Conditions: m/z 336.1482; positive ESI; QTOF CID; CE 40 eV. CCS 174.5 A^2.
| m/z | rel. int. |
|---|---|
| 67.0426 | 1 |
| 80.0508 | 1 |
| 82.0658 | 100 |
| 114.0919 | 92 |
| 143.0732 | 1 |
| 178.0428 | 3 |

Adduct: [M+H]+
Candidate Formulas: C10H22ClN9S (+0.5 ppm), C10H21F4N5OS (+1.9 ppm), C17H22ClN3O2 (+2.6 ppm), C13H26N3O3PS (-6.9 ppm), C10H18F5N5O2 (+8.5 ppm); 49 CHNOPSFCl formulas within 10 ppm
Formula: C17H22ClN3O2
Fragments: 114.0919 C6H12NO+; 82.0658 C5H8N+
Name: (2S,4S)-N-[2-(5-chloro-1H-indol-3-yl)ethyl]-4-methoxy-1-methylpyrrolidine-2-carboxamide
Smiles: COC1CC(C(=O)NCCc2c[nH]c3ccc(Cl)cc23)N(C)C1
